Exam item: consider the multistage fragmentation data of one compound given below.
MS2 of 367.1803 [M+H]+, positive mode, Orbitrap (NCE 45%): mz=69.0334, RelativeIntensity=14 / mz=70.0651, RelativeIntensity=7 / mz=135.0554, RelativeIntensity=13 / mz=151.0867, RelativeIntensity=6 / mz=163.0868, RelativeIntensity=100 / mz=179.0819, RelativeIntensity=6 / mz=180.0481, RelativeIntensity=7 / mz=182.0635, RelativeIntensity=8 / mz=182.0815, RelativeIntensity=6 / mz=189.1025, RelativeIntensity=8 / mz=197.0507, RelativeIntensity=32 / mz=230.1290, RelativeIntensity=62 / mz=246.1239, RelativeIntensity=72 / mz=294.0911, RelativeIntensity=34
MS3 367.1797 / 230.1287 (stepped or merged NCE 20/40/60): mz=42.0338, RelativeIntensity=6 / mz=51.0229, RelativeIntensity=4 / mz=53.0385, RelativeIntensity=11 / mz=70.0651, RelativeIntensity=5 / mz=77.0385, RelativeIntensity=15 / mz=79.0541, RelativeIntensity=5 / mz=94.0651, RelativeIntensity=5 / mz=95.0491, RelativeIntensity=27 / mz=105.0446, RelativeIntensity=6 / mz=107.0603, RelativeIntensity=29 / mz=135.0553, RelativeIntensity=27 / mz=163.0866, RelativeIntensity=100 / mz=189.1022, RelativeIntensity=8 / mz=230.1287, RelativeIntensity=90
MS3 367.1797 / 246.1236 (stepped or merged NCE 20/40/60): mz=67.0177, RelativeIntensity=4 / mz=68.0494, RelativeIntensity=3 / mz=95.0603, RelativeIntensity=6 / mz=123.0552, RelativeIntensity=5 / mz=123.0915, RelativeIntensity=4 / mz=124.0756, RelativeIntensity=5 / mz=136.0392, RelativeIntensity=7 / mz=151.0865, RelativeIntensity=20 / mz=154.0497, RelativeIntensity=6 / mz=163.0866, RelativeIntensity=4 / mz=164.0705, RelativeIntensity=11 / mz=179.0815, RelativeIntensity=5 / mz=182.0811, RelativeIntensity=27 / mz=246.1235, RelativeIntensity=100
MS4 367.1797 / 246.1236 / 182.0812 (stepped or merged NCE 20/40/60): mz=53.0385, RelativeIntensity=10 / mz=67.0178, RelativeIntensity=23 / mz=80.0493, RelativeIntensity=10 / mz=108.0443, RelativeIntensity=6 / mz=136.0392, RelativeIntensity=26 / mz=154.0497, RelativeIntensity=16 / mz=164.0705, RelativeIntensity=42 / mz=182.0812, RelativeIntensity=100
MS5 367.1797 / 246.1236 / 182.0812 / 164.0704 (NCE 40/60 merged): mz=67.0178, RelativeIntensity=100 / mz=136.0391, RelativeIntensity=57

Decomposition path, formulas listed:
C17H27N4O3S+, minus C4H11NO2S gives C13H16N3O+
1. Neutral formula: C17H26N4O3S
2. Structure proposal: C(NS(=O)(=O)c1c(-c2nc(C3CC3)no2)c(C)n(CC)c1C)C(C)C
3. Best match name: 4-(3-CYCLOPROPYL-1,2,4-OXADIAZOL-5-YL)-1-ETHYL-2,5-DIMETHYL-N-(2-METHYLPROPYL)-1H-PYRROLE-3-SULFONAMIDE
